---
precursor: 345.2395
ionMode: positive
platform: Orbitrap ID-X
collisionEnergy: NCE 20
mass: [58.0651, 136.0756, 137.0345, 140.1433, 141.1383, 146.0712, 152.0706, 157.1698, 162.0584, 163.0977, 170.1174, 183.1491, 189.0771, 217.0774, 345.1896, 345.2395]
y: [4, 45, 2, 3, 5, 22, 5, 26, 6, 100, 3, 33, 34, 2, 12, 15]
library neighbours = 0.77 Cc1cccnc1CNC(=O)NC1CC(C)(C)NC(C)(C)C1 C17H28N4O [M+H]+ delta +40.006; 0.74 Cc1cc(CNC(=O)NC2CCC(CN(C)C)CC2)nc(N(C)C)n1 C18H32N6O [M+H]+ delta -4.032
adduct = [M+H]+
formula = C18H28N6O
precursor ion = C18H29N6O+
rdbe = 8
